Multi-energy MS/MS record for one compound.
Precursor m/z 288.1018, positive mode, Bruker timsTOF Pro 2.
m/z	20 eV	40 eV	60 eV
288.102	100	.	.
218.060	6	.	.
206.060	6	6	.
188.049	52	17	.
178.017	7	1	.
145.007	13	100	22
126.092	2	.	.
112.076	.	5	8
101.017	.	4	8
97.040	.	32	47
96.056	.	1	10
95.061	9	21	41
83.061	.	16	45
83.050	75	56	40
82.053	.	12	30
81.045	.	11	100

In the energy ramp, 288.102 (C11H18N3O4S+) starts as the base peak and 81.045 (C4H5N2+) ends as it.
Q: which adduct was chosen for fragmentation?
[M+H]+
Which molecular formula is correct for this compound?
C11H17N3O4S
SMILES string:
C1COCC12COCCN2S(=O)(=O)c1ccnn1C
